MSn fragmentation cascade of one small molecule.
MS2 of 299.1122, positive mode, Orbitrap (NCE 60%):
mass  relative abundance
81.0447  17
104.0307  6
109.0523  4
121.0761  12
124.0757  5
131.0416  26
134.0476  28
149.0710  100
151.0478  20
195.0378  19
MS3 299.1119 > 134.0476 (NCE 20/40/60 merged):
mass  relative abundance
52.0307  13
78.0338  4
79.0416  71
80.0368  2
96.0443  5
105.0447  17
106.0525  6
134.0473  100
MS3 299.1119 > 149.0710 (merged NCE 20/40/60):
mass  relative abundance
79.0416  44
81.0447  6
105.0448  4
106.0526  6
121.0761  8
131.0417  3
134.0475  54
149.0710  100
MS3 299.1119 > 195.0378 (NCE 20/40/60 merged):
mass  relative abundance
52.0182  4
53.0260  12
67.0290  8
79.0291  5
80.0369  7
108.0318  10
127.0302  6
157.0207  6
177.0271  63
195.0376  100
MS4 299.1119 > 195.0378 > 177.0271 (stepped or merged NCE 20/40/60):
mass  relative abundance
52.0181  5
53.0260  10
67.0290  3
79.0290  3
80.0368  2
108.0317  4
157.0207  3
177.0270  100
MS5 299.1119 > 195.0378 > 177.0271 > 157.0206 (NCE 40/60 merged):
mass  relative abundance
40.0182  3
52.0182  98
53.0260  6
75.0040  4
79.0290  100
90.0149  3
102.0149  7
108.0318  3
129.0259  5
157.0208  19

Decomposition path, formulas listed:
C13H14F3N4O+ -(C6H8F3N2)-> C7H6N2O+
C13H14F3N4O+ -(C5H5F3N2)-> C8H9N2O+
Ionized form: [M+H]+
Give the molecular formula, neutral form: C13H13F3N4O
Which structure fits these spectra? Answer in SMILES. n1ccc(CC)c(NC(=O)c2ccn(CC(F)(F)F)n2)c1
